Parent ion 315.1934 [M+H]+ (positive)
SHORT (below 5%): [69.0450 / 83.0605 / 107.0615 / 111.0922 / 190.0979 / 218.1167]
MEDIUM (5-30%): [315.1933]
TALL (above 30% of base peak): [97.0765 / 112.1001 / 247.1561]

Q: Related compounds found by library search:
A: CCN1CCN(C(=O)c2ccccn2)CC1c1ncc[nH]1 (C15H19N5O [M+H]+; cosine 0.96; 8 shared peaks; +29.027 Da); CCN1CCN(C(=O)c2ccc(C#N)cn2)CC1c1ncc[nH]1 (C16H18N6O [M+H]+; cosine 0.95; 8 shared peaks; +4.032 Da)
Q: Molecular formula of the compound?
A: C16H22N6O
Q: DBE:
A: 9
Q: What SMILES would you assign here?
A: CCN1CCN(C(=O)c2cc(C)nc(C)n2)CC1c1ncc[nH]1
Q: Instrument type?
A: Bruker timsTOF Pro 2
Q: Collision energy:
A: 20/40/60 eV combined
Q: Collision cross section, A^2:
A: 173.7
